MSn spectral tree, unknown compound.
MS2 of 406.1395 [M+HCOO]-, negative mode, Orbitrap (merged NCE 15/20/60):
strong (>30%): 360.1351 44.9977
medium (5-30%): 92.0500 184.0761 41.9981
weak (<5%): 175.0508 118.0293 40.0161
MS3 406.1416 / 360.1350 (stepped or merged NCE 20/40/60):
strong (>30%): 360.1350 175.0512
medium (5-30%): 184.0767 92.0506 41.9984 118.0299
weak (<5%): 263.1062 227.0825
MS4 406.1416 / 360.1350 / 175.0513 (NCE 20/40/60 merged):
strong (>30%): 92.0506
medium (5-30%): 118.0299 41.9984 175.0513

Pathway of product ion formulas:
C22H20N3O5-, minus CH2O2 gives C21H18N3O3-, minus C12H11NO gives C9H7N2O2-
FORMULA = C21H19N3O3
SMILES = CNC(=O)c1cccc(NC(=O)c2nc(-c3ccccc3)oc2C2CC2)c1
